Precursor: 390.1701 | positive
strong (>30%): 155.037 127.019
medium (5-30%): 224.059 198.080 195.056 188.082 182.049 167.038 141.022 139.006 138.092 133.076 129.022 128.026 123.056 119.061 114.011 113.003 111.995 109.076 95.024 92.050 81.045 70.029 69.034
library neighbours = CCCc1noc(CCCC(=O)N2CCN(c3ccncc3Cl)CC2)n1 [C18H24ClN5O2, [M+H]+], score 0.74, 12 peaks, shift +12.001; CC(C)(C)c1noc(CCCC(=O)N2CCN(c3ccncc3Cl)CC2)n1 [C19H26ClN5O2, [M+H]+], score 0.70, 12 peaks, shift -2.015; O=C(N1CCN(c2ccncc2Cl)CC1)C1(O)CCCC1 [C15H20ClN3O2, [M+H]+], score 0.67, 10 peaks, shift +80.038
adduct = [M+H]+
formula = C19H24ClN5O2
rdbe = 10
name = 1-(3-chloropyridin-4-yl)-4-[(2S,3S)-2-(1-ethyl-1H-pyrazol-4-yl)oxolane-3-carbonyl]piperazine
smiles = CCn1cc(C2OCCC2C(=O)N2CCN(c3ccncc3Cl)CC2)cn1
instrument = Bruker timsTOF Pro 2
collision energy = 60 eV
ccs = 184.8
